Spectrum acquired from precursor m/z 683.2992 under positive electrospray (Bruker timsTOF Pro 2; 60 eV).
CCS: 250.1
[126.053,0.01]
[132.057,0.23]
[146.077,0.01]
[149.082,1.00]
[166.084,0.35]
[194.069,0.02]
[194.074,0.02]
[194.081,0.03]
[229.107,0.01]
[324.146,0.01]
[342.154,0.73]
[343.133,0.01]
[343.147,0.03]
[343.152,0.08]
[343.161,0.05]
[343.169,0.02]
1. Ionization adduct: [2M+H]+
2. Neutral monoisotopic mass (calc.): 341.1463
3. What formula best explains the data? C15H18F3N5O
4. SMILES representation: N(Cc1nc2cccnc2[nH]1)C(=O)C1CCCN(CC(F)(F)F)C1
